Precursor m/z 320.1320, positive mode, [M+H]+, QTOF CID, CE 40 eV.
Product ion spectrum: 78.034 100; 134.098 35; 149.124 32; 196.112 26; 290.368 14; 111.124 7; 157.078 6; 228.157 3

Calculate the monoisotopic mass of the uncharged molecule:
319.1242
Any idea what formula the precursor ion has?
C17H22NO3S+
Fragment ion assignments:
134.098 C9H12N+
How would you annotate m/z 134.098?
C9H12N+
To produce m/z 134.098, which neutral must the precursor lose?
C8H10O3S
What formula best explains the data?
C17H21NO3S
rdbe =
8
Present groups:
methoxy; aniline nitrogen; sulfonamide; benzene ring
Proposed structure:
CCN(c1cc(C)ccc1C)S(=O)(=O)c1ccccc1OC
